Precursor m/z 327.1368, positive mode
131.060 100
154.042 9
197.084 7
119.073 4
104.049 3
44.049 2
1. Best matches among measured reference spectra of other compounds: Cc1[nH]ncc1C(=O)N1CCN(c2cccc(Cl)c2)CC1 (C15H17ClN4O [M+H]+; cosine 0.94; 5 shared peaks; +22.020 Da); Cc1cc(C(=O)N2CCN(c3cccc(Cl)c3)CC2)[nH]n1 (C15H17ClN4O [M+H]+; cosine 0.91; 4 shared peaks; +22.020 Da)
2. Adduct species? [M+H]+
3. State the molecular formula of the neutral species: C18H19ClN4
4. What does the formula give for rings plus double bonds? 11
5. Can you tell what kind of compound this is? Diazinanes / Piperazines
6. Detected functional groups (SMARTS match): tertiary amine; aniline nitrogen; benzene ring; pyridine; piperazine; aryl chloride
7. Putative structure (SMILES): Clc1ccc(N2CCN(Cc3c[nH]c4ncccc34)CC2)cc1
8. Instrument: Orbitrap ID-X
9. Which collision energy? 60% (normalized)
